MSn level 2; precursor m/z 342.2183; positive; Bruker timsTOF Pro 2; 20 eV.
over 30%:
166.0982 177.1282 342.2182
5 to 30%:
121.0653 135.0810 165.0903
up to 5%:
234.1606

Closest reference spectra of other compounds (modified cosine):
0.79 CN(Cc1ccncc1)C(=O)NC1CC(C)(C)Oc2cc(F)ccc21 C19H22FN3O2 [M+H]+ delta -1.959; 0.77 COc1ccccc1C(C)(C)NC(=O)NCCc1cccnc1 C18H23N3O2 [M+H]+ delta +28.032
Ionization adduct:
[M+H]+
Exact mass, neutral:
341.2103
Formula:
C20H27N3O2
Precursor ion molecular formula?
C20H28N3O2+
Peak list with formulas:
177.1282 C12H17O+; 166.0982 C8H12N3O+; 121.0653 C8H9O+
Report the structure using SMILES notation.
COc1ccccc1C(NC(=O)N(C)Cc1ccncc1)C(C)(C)C
